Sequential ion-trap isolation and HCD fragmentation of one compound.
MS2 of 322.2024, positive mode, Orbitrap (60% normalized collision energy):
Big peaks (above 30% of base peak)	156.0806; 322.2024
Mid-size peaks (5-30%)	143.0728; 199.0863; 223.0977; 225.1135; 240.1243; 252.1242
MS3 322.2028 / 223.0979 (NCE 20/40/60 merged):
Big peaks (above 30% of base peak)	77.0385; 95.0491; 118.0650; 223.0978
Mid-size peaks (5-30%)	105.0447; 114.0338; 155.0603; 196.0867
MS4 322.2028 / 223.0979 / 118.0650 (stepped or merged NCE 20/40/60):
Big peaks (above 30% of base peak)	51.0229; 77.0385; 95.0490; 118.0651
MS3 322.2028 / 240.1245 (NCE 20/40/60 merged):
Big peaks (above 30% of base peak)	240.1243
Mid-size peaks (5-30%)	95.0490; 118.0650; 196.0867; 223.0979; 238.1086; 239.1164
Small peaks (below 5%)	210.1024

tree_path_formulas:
C19H24N5+, minus C6H13N gives C13H11N4+
C19H24N5+, minus C6H10 gives C13H14N5+
Q: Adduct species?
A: [M+H]+
Q: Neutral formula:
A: C19H23N5
Q: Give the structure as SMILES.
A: Cc1nnc(N2CCC(C)CC2)c2nn(-c3ccccc3)c(C)c12
